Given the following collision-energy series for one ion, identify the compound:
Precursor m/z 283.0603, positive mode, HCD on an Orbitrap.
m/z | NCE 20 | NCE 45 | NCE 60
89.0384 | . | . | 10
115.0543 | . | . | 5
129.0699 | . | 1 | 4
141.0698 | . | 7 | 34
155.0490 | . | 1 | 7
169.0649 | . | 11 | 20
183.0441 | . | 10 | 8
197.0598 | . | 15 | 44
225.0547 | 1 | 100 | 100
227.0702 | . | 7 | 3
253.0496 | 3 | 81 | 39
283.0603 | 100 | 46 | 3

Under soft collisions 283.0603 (C16H11O5+) leads; under hard collisions 225.0547 (C14H9O3+) leads.
Which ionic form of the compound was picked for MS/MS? [M+H]+. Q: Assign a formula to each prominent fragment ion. 253.0496 C15H9O4+, 225.0547 C14H9O3+, 89.0384 C7H5+. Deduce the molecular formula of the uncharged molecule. C16H10O5. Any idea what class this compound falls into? Isoflavonoids. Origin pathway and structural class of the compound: Shikimates and Phenylpropanoids / Isoflavonoids. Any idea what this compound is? Pseudobaptigenin. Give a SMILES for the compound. O=c1c(-c2ccc3c(c2)OCO3)coc2cc(O)ccc12.
